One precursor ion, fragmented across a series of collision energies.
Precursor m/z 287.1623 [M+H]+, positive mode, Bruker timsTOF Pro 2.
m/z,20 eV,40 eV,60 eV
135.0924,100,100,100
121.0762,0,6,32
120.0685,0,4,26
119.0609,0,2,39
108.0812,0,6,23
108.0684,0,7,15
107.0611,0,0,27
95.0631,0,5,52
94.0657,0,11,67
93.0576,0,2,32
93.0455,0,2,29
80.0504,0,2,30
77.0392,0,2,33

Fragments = 135.0924 C8H11N2+, 121.0762 C7H9N2+, 120.0685 C7H8N2+, 119.0609 C7H7N2+, 108.0812 C7H10N+, 108.0684 C6H8N2+, 107.0611 C6H7N2+, 94.0657 C6H8N+
Formula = C14H18N6O
Smiles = Cn1cc2c(n1)CCCC2NC(=O)c1cn(C2CC2)nn1
